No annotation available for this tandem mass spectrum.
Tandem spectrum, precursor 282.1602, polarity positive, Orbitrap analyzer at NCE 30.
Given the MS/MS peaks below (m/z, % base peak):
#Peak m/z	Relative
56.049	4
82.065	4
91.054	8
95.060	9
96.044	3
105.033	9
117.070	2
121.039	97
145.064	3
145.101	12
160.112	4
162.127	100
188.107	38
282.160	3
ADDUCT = [M+H]+
FORMULA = C17H19N3O
SMILES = O=C(Nc1ccncc1)N1CCCCC1c1ccccc1
